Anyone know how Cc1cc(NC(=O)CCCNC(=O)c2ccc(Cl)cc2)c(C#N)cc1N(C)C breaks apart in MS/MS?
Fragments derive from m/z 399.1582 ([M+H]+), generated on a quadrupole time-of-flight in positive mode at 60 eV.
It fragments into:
138.996 (100), 111.000 (85), 174.103 (7), 75.024 (6), 74.016 (3), 161.095 (2)
